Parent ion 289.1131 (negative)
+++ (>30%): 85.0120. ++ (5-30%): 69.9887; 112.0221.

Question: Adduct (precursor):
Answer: [M-H]-
Question: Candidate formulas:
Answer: C14H18N4OS (+0.8 ppm), C11H19FN4O2S (-3.1 ppm), C11H16F6N2 (-4.8 ppm), C19H15FN2 (-5.3 ppm); 28 CHNOPSFCl formulas within 10 ppm
Question: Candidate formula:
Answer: C14H18N4OS
Question: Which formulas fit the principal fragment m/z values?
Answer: 112.0221 C5H6NS-
Question: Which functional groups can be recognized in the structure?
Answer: amide, imidazole, thiazole
Question: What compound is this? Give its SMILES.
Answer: CCc1ncsc1C(=O)NCC1CCc2nccn2C1
Question: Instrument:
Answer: Bruker timsTOF Pro 2
Question: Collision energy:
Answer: 40 eV
Question: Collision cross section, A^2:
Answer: 171.5
